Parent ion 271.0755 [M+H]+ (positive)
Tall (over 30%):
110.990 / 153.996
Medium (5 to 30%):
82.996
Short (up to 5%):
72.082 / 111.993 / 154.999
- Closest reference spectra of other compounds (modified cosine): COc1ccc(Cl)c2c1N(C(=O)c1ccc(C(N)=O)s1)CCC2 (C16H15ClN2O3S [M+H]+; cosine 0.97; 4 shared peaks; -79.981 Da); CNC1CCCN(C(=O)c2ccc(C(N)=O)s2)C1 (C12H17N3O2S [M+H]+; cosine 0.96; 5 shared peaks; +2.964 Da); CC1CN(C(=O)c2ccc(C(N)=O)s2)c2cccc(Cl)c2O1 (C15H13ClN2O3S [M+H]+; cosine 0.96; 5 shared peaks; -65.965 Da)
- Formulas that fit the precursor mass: C10H12FN4O2P (+0.1 ppm), C11H14N2O4S (+2.9 ppm), C10H19ClO4S (-3.8 ppm), C7H13F2N4O3P (-4.1 ppm); 37 CHNOPSFCl formulas within 10 ppm
- Chemical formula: C11H14N2O4S
- What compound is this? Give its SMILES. CCCN(CC(=O)O)C(=O)c1ccc(C(N)=O)s1
- Structure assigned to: 2-[1-(5-carbamoylthiophen-2-yl)-N-propylformamido]acetic acid
- Instrument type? Bruker timsTOF Pro 2
- Collision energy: stepped 20/40/60 eV
- Collision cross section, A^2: 160.0
